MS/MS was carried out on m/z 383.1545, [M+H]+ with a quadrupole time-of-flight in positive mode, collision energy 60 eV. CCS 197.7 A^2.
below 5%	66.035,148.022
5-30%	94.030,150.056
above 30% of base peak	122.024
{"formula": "C20H22N4O2S", "smiles": "CCOc1ccc(C(=O)N2CCN(Cc3nc4ccccc4s3)CC2)cn1"}
